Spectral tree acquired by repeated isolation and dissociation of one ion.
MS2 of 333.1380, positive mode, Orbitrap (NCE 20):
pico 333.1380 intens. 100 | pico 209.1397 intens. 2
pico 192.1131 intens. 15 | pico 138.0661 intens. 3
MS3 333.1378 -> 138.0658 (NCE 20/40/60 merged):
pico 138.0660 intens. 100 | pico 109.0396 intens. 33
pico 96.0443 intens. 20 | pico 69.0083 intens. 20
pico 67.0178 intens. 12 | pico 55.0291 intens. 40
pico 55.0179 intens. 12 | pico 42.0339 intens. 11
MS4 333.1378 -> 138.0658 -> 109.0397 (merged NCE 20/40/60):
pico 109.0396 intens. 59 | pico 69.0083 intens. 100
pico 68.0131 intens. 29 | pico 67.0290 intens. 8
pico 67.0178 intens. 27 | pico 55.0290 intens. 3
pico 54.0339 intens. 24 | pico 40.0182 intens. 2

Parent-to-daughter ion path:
C16H21N4O2S+ -(C10H13NOS)-> C6H8N3O+ -(CH3N)-> C5H5N2O+
adduct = [M+H]+
formula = C16H20N4O2S
smiles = c1ccsc1CC(=O)NC1CCN(c2nc(=O)cc(C)[nH]2)CC1
